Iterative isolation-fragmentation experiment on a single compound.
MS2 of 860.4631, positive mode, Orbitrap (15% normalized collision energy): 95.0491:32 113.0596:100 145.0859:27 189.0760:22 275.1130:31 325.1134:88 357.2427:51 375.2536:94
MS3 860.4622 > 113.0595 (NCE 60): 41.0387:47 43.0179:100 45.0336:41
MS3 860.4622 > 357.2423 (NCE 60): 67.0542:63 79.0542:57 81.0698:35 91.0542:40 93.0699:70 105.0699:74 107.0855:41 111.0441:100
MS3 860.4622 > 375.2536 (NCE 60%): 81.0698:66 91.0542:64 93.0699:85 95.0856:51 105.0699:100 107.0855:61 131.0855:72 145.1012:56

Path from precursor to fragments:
C42H70NO17+ -(C36H61NO15)-> C6H9O2+
C42H70NO17+ -(C19H37NO14)-> C23H33O3+
C42H70NO17+ -(C19H35NO13)-> C23H35O4+
{"adduct": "[M+NH4]+", "formula": "C42H66O17", "name": "Echujin", "smiles": "CC1OC(OC2CCC3(C)C(CCC4C3CCC3(C)C(C5=CC(=O)OC5)CCC43O)C2)CC(OC)C1OC1OC(COC2OC(CO)C(O)C(O)C2O)C(O)C(O)C1O"}
